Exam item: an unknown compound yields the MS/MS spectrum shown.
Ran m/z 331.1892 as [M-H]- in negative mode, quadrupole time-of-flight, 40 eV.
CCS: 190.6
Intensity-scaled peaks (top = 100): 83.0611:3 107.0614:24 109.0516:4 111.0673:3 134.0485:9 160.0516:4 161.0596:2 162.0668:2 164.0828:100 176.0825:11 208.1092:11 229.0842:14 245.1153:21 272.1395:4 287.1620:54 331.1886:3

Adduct [M-H]- -> M = 331.1892 + 1.0073 = 332.1965 Da
formula_candidates=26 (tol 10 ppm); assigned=C16H24N6O2; error=+1.2 ppm; rdbe=8
Peak-by-peak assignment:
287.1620 C14H19N6O-, loss of C2H4O
245.1153 C11H13N6O-, loss of C5H10O
229.0842 C10H9N6O-, loss of C6H14O
164.0828 C8H10N3O-, loss of C8H13N3O
107.0614 C6H7N2-, loss of C10H16N4O2
Identified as CC1Cc2c(C(=O)N(C)Cc3nncn3C(C)C)n[nH]c2C(C)O1 (molecular formula C16H24N6O2).
